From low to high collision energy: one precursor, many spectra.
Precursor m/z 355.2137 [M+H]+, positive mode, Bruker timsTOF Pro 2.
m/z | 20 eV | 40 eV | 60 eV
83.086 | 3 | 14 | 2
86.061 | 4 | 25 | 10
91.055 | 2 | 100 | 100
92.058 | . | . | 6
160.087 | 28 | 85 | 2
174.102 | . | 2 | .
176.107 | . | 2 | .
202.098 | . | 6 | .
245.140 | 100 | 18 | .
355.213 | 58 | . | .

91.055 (C7H7+) becomes the base peak at high energy, while 245.140 (C13H17N4O+) holds that role at low energy.
Question: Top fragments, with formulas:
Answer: 245.140 C13H17N4O+, 160.087 C9H10N3+, 91.055 C7H7+, 86.061 C4H8NO+, 83.086 C6H11+
Question: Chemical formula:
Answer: C20H26N4O2
Question: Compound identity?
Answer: 3-(1-benzyl-1H-1,2,4-triazol-5-yl)-4-(3,3-dimethylcyclobutanecarbonyl)morpholine
Question: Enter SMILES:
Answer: CC1(C)CC(C(=O)N2CCOCC2c2ncnn2Cc2ccccc2)C1
